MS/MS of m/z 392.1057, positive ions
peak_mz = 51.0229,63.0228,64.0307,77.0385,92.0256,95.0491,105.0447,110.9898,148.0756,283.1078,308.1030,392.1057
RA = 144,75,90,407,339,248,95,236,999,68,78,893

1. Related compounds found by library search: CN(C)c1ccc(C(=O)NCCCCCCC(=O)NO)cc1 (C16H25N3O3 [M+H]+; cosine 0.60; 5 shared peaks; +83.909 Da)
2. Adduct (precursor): [M+H]+
3. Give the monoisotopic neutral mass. 391.0991
4. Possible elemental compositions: C19H19FNO5P (-0.2 ppm), C12H20ClF6NO4 (-0.2 ppm), C21H17N3O3S (-1.6 ppm), C23H18ClNO3 (+2.3 ppm); 79 CHNOPSFCl formulas within 5 ppm
5. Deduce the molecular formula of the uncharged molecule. C21H17N3O3S
6. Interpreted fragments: 308.1030 C17H14N3O3+; 110.9898 C5H3OS+; 95.0491 C6H7O+; 92.0256 C6H4O+; 77.0385 C6H5+; 64.0307 C5H4+; 63.0228 C5H3+
7. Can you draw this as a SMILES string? c1(C)nc2ccc(NC(=O)c3cccs3)cc2c(=O)n1-c1ccc(OC)cc1
8. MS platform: Orbitrap ID-X, MSn scans merged into one pseudo-MS2
9. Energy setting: NCE 20/40/60 merged
